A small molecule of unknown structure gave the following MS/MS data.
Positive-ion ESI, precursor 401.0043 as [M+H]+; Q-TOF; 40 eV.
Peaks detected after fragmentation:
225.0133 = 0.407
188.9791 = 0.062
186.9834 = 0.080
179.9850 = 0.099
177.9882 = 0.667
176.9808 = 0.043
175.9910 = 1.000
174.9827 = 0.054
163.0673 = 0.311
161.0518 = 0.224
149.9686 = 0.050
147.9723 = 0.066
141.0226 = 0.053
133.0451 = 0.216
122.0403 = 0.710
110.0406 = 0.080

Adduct [M+H]+ -> M = 401.0043 - 1.0073 = 399.9970 Da
Mass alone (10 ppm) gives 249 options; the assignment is C15H11Cl2FN4O2S, error +1.6 ppm, RDBE 11.
Consistent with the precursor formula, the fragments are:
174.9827 C6H5Cl2N2+, loss of C9H7FN2O2S
163.0673 C9H8FN2+, loss of C6H4Cl2N2O2S
161.0518 C9H6FN2+, loss of C6H6Cl2N2O2S
Substructure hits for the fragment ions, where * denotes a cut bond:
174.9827 *Nc1nc(C)c(Cl)cc1Cl
163.0673 *c1cnn(-c2ccccc2F)c1
161.0518 *c1cnn(-c2ccccc2F)c1
Top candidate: N-(3,5-dichloro-6-methylpyridin-2-yl)-1-(2-fluorophenyl)-1H-pyrazole-4-sulfonamide, C15H11Cl2FN4O2S, SMILES Cc1nc(NS(=O)(=O)c2cnn(-c3ccccc3F)c2)c(Cl)cc1Cl
